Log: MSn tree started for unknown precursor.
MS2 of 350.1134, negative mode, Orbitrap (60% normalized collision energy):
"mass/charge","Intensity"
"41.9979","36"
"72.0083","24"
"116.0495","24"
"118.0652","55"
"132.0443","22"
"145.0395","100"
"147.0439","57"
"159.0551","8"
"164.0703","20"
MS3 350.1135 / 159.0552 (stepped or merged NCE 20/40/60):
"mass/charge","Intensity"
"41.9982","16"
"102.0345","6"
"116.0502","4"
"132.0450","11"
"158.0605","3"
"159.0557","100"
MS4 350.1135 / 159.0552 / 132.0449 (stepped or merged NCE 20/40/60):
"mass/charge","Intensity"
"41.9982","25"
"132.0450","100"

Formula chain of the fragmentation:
C19H16N3O4-, minus C10H9NO3 gives C9H7N2O-, minus CHN gives C8H6NO-
{"adduct": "[M-H]-", "formula": "C19H17N3O4", "smiles": "O=C(Cn1ncc2ccccc2c1=O)NC(Cc1ccccc1)C(=O)O"}
